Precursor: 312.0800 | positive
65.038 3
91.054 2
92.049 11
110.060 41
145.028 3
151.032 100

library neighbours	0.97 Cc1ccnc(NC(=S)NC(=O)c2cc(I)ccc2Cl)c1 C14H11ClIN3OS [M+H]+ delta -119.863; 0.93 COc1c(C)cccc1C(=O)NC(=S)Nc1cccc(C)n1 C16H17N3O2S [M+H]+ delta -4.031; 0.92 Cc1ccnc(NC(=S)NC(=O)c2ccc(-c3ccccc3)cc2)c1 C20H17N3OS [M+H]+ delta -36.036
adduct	[M+H]+
formula	C16H13N3O2S
fragments	151.032 C7H7N2S+, 92.049 C6H6N+
smiles	c1(C(=O)NC(=S)Nc2cccc(C)n2)cc2ccccc2o1
name	N-[(6-methylpyridin-2-yl)carbamothioyl]-1-benzofuran-2-carboxamide
instrument	Orbitrap ID-X
collision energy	NCE 60%
